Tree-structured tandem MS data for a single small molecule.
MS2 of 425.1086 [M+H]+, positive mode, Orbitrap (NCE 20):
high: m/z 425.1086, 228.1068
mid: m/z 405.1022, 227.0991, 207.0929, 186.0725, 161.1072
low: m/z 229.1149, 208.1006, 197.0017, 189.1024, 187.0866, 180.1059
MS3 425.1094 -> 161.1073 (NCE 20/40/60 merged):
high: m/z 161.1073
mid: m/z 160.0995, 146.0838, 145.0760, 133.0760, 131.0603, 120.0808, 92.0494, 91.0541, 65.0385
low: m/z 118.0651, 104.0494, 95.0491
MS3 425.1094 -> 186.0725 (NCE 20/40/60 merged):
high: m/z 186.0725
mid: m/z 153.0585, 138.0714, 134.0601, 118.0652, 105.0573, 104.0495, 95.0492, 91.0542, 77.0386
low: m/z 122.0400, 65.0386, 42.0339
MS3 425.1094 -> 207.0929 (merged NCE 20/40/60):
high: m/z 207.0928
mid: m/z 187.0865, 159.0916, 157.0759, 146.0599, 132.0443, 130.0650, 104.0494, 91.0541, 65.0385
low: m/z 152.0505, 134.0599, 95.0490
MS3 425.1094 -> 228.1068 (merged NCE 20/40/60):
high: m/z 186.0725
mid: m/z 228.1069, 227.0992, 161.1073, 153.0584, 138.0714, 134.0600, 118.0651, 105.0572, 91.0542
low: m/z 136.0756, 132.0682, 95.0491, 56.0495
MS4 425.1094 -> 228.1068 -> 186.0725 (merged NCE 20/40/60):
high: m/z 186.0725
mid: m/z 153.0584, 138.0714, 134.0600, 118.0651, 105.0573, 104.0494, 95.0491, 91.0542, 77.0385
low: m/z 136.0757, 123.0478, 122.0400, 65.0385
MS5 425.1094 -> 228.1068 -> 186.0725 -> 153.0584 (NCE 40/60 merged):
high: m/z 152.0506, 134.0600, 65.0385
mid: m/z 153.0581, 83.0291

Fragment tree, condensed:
C18H19F2N4O4S+ -(C8H6F2N2O4S)-> C10H13N2+
C18H19F2N4O4S+ -(C9H9N3O3S)-> C9H10F2NO+
C18H19F2N4O4S+ -(C7H7FN2O3S)-> C11H12FN2O+
- Best-fit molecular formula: C18H18F2N4O4S
- Tentative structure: O=c1[nH]c2ccc(S(=O)(=O)N3CCN(c4ccccc4OC(F)F)CC3)cc2[nH]1
